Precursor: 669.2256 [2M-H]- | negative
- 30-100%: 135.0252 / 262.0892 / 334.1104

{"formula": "C17H18FNO5", "smiles": "O=C(O)CCN(C(=O)c1cc2cc(F)ccc2o1)C1CCOCC1", "instrument": "Bruker timsTOF Pro 2", "collision_energy": "stepped 20/40/60 eV", "ccs": "254.0"}
